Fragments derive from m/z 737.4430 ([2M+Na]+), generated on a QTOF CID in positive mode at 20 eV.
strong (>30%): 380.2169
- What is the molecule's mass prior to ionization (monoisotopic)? 357.2277
- Formula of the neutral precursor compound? C18H27N7O
- Identify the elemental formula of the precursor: C36H54N14NaO2+
